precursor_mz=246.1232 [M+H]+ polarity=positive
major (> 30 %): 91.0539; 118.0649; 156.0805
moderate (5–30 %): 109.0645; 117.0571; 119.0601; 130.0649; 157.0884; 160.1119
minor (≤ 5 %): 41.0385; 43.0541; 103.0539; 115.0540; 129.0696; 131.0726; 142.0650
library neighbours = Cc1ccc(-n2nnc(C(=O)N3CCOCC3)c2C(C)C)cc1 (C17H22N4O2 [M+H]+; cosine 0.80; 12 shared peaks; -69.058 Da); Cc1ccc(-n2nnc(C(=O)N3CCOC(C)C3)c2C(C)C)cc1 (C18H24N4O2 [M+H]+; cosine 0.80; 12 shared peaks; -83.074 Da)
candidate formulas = C8H16ClN7 (+1.4 ppm), C13H15N3O2 (-2.1 ppm), C8H15F4N3O (+3.3 ppm); 5 CHNOPSFCl formulas within 5 ppm
formula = C13H15N3O2
fragments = 91.0539 C7H7+, 43.0541 C3H7+, 41.0385 C3H5+
rdbe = 8
groups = carboxylic acid; benzene ring
smiles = Cc1ccc(-n2nnc(C(=O)O)c2C(C)C)cc1
instrument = Orbitrap ID-X
collision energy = NCE 60
